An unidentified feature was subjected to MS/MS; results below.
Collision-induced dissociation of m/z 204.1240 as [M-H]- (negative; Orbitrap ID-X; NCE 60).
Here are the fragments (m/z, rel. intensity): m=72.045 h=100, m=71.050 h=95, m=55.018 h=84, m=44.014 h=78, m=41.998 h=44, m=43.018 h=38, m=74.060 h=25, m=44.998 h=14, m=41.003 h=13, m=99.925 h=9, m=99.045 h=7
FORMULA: C9H19NO4
CLASS: Fatty amides
SMILES: C(C)(C)(CO)C(O)C(=O)NCCCO
